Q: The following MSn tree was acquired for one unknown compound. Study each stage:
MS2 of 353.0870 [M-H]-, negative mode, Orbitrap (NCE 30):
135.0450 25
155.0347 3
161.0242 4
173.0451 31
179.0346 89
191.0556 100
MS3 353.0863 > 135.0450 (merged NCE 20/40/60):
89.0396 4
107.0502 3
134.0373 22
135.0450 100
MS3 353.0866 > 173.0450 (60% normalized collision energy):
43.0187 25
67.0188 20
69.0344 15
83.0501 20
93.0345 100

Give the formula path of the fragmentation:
C16H17O9- -(C8H10O7)-> C8H7O2-
C16H17O9- -(C9H8O4)-> C7H9O5-
formula: C16H18O9
smiles: c1(C=CC(=O)OC2CC(O)(C(=O)O)CC(O)C2O)ccc(O)c(O)c1
